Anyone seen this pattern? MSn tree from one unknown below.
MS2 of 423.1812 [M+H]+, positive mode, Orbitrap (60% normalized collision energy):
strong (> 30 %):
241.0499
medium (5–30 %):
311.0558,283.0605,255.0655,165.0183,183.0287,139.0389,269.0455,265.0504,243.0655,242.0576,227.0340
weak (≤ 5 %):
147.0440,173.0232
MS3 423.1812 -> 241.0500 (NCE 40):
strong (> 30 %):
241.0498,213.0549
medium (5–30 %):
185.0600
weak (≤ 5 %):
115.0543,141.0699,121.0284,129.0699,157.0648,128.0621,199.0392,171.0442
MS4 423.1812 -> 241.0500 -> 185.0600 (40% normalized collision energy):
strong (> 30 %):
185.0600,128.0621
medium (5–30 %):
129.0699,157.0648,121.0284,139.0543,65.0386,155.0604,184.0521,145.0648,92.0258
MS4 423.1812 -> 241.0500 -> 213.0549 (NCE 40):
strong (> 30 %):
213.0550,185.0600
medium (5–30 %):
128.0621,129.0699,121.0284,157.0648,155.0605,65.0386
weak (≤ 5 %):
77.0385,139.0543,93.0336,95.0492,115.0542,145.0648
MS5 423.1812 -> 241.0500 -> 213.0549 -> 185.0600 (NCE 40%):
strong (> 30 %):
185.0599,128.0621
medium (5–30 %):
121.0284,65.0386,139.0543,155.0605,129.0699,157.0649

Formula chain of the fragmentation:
C25H27O6+ -(C11H18O2)-> C14H9O4+ -(C2O2)-> C12H9O2+
C25H27O6+ -(C11H18O2)-> C14H9O4+ -(CO)-> C13H9O3+ -(CO)-> C12H9O2+
Proposed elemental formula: C25H26O6
What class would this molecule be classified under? Flavonoids / Flavones
What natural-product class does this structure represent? Shikimates and Phenylpropanoids / Flavonoids
Any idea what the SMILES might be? CC(C)=CCc1c(-c2ccc(O)cc2O)oc2c(CC=C(C)C)c(O)cc(O)c2c1=O
Assigned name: Mulberrin
Reported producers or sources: Morus alba, Artocarpus heterophyllus, Morus mongolica and 7 more
